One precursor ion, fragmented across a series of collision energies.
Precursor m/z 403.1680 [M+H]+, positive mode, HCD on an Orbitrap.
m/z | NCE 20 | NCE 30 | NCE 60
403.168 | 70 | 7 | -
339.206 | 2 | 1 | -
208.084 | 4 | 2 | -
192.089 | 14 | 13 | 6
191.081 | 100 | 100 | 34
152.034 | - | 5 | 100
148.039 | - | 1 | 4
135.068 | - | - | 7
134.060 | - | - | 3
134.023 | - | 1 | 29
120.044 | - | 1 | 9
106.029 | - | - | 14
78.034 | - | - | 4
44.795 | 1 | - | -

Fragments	192.089 C10H12N2O2+; 191.081 C10H11N2O2+; 134.023 C7H4NO2+; 106.029 C6H4NO+
Formula	C21H26N2O4S
Smiles	Cc1c(C)c(C)c(S(=O)(=O)Nc2ccc3c(c2)C(=O)N(C)CCO3)c(C)c1C
